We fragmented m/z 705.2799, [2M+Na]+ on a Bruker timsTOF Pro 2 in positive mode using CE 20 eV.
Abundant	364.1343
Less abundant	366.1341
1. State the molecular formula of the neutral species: C20H23NO2S
2. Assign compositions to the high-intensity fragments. 364.1343 C20H23NNaO2S+
3. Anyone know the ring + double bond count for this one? 10
